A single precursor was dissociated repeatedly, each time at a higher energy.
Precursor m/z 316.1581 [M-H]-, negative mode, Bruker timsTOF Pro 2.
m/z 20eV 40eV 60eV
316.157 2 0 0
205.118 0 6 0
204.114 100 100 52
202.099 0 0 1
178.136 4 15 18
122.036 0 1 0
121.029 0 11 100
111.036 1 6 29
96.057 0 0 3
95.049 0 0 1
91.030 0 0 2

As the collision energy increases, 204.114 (C11H14N3O-) gives way to 121.029 (C5H3N3O-) as the dominant ion.
Question: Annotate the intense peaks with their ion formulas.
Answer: 204.114 C11H14N3O-, 178.136 C10H16N3-, 121.029 C5H3N3O-, 111.036 C5H4FN2-
Question: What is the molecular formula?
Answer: C16H20FN5O
Question: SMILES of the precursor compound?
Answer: O=C(Nc1cncc(F)c1)Nc1cc(CC2CCCCC2)n[nH]1
